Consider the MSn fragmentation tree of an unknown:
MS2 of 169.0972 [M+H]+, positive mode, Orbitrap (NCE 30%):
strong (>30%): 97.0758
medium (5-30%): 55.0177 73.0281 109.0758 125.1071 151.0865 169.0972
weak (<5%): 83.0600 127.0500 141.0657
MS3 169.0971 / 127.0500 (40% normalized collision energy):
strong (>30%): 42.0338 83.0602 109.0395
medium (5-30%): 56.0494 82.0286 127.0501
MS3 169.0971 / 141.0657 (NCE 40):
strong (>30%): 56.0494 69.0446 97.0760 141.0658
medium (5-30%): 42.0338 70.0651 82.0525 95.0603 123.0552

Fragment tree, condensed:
C8H13N2O2+, minus C3H6 gives C5H7N2O2+
C8H13N2O2+, minus C2H4 gives C6H9N2O2+
Formula: C8H12N2O2
Smiles: Cc1cc(C)n(CCC(=O)O)n1
